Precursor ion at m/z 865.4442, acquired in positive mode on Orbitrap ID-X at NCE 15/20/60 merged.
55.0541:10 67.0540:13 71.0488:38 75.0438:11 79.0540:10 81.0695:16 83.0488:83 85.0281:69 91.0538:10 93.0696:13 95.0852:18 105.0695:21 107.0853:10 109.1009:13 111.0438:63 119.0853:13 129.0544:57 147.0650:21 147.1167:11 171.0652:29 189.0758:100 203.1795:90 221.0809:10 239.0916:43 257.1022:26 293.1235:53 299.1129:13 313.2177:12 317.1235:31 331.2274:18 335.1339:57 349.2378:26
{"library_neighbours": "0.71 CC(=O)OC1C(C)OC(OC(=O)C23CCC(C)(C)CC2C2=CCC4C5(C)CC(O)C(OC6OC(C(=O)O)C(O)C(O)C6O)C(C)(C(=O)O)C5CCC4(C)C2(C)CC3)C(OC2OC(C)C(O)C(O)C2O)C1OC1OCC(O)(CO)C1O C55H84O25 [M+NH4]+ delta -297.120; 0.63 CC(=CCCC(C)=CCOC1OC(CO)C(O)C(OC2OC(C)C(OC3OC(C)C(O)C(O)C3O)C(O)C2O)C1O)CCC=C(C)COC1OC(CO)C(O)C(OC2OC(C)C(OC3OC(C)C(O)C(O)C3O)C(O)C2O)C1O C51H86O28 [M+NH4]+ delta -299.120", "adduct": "[M+H]+", "formula": "C41H68O19", "fragments": "335.1339 C14H23O9+, 293.1235 C12H21O8+, 203.1795 C15H23+, 189.0758 C8H13O5+, 129.0544 C6H9O3+, 111.0438 C6H7O2+, 85.0281 C4H5O2+, 83.0488 C5H7O+", "class": "Prenol lipids / Terpene glycosides", "groups": "ester, alcohol", "smiles": "C=CC(C)(O)CCC=C(C)CCC=C(C)COC1OC(C)C(OC2OC(C)C(OC3OC(C)C(OC4OC(C)C(OC(C)=O)C(O)C4O)C(O)C3O)C(O)C2O)C(O)C1O"}
